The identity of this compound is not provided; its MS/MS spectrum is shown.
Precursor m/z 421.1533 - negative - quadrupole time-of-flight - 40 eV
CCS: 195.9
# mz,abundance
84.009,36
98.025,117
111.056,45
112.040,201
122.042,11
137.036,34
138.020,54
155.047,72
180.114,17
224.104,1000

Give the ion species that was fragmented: [M+HCOO]-. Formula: C18H21FN4O4. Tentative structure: O=C(CN1C(=O)CCC1=O)N1CCN(C(=O)NCc2ccc(F)cc2)CC1. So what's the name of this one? 4-[2-(2,5-dioxopyrrolidin-1-yl)acetyl]-N-[(4-fluorophenyl)methyl]piperazine-1-carboxamide.
